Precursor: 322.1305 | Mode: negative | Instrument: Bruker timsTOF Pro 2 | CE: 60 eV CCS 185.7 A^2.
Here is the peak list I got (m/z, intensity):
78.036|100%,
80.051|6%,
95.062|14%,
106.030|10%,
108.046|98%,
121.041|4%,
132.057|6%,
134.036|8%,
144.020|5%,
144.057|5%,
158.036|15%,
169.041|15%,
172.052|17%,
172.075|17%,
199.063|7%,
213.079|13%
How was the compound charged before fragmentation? [M-H]-
What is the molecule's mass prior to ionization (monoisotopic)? 323.1382
Possible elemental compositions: C17H17N5O2 (-1.4 ppm), C9H19ClFN9O (-2.3 ppm), C7H20F3N7O2S (+8.2 ppm); 32 CHNOPSFCl formulas within 10 ppm
Deduce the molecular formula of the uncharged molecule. C17H17N5O2
Which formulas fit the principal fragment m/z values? 213.079 C11H9N4O-, 108.046 C6H6NO-, 106.030 C6H4NO-, 95.062 C5H7N2-, 78.036 C5H4N-
Common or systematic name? N-[6-(3,5-dimethyl-1H-pyrazol-1-yl)pyridin-3-yl]-6-(hydroxymethyl)pyridine-3-carboxamide
Candidate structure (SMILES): c1(C)cc(C)nn1-c1ccc(NC(=O)c2ccc(CO)nc2)cn1
